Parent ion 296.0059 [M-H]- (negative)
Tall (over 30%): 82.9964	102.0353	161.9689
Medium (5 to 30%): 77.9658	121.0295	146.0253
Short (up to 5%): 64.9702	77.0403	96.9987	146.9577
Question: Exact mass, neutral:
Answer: 297.0129
Question: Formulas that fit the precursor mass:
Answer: C12H11NO4S2 (+0.8 ppm), C6H14Cl2FN3O3S (+5.0 ppm), C8H10F2N3O3PS (-5.7 ppm), C6H7F4NO8 (+8.1 ppm); 55 CHNOPSFCl formulas within 10 ppm
Question: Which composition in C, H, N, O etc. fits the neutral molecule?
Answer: C12H11NO4S2
Question: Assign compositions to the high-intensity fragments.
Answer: 161.9689 C4H4NO2S2-, 102.0353 C7H4N-, 82.9964 C4H3S-
Question: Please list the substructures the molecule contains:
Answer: carboxylic acid, sulfonamide, benzene ring, thiophene
Question: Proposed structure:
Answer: O=C(O)c1ccc(CNS(=O)(=O)c2cccs2)cc1
Question: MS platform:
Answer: Bruker timsTOF Pro 2
Question: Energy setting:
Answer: 40 eV
Question: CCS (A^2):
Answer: 165.2
